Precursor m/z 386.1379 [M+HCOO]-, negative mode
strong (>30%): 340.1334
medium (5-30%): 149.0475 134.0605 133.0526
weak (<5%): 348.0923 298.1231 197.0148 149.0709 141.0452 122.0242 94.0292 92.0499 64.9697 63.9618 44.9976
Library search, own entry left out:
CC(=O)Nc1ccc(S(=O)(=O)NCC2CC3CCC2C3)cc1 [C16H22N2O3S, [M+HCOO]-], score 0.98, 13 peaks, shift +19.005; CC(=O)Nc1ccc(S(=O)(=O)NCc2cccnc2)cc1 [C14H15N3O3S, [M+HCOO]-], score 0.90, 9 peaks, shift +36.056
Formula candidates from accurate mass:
C16H24NO5P (+1.4 ppm), C15H20FN3O5 (+2.9 ppm), C15H23N3O4S (-3.6 ppm), C11H19N9O2S (+4.3 ppm); 27 CHNOPSFCl formulas within 5 ppm
State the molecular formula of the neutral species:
C15H23N3O4S
Annotated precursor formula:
C16H24N3O6S-
Top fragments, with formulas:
340.1334 C15H22N3O4S-; 134.0605 C8H8NO-; 133.0526 C8H7NO-
Key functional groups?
amide; tertiary amine; sulfonamide; benzene ring; morpholine
Give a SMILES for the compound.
CC(=O)Nc1ccc(S(=O)(=O)NCCCN2CCOCC2)cc1
Instrument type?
Orbitrap ID-X, MSn scans merged into one pseudo-MS2
Which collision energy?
stepped or merged NCE 15/20/40/60
